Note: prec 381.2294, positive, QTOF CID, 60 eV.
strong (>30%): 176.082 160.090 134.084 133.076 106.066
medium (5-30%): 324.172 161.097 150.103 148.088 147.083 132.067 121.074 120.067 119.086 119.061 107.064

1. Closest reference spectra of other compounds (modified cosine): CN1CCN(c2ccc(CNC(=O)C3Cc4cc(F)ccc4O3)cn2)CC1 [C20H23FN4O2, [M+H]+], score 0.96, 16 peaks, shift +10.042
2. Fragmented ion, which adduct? [M+H]+
3. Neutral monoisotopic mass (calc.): 380.2212
4. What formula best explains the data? C22H28N4O2
5. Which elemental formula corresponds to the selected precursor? C22H29N4O2+
6. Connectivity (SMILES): c1cc(CNC(=O)C2Cc3cc(C)c(C)cc3O2)cnc1N1CCN(C)CC1
